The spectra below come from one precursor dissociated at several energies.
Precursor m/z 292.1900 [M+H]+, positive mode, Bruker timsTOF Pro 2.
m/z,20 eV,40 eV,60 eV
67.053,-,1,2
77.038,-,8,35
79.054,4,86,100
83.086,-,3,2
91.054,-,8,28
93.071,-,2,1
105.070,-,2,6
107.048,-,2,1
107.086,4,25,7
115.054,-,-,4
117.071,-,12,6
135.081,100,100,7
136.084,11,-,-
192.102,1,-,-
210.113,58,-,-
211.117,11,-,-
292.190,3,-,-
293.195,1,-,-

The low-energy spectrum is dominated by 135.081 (C9H11O+), the high-energy spectrum by 79.054 (C6H7+).
{"fragments": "210.113 C11H16NO3+; 135.081 C9H11O+; 117.071 C9H9+; 107.086 C8H11+; 91.054 C7H7+; 79.054 C6H7+; 77.038 C6H5+", "formula": "C17H25NO3", "smiles": "O=C(CNC(=O)C1C2C3CCC(C3)C12)OC1CCCCC1"}
